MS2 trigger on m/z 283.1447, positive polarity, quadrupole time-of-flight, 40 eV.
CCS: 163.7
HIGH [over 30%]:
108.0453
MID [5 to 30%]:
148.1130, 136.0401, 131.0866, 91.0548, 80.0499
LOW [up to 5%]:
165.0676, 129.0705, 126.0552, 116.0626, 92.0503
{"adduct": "[M+H]+", "neutral_mass": "282.1368", "precursor_ion": "C17H19N2O2+", "diagnostic_ions": "91.0548 = benzyl/tropylium", "formula": "C17H18N2O2", "rdbe": "10", "groups": "amide, phenol, benzene ring, pyridine, pyrrolidine", "smiles": "Cc1ccc(O)c(C(=O)N2CCC(c3ccccc3)C2)n1"}
